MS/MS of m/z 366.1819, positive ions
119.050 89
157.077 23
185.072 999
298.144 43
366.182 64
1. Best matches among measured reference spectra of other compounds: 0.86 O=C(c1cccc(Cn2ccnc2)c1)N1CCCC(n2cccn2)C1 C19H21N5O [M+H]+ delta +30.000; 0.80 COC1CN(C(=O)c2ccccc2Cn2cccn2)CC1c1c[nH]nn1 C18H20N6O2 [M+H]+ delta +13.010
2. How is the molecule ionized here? [M+H]+
3. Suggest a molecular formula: C21H23N3O3
4. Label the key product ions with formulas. 298.144 C18H20NO3+, 185.072 C11H9N2O+, 119.050 C8H7O+
5. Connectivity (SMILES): CCOc1ccc(OCC)c(NC(=O)c2ccc(Cn3cccn3)cc2)c1
6. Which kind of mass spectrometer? Bruker timsTOF Pro 2
7. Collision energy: 20 eV
8. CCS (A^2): 196.8
